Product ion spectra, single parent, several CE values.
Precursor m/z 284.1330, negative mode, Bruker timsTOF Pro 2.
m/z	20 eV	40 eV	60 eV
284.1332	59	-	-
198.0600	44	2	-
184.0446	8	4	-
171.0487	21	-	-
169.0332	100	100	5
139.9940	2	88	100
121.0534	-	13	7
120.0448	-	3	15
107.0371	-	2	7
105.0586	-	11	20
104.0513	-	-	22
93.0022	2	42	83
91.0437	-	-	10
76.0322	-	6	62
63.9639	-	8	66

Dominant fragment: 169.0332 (C8H9O2S-) at low energy, 139.9940 (C6H4O2S-) at high energy.
ADDUCT: [M-H]-
FORMULA: C14H23NO3S
NAME: 1-{[4-(ethanesulfonyl)phenyl]amino}-2,3-dimethylbutan-2-ol
SMILES: CCS(=O)(=O)c1ccc(NCC(C)(O)C(C)C)cc1
